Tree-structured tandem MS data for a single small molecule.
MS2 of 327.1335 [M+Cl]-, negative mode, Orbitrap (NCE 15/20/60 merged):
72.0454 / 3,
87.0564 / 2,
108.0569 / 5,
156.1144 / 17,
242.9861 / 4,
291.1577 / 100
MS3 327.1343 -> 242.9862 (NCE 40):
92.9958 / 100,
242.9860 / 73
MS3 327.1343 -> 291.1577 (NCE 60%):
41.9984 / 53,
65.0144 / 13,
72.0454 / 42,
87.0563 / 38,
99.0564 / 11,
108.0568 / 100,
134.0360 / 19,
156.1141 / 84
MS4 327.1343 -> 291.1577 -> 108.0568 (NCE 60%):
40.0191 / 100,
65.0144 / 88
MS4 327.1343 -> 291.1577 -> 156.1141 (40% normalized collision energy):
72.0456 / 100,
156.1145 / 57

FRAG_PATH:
C13H20ClN6O2- -(ClH)-> C13H19N6O2- -(C8H13N3O2)-> C5H6N3-
C13H20ClN6O2- -(ClH)-> C13H19N6O2- -(C6H5N3O)-> C7H14N3O-
- Neutral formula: C13H20N6O2
- What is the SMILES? CNC(=O)CN1CCN(C(=O)Nc2ccnnc2C)CC1
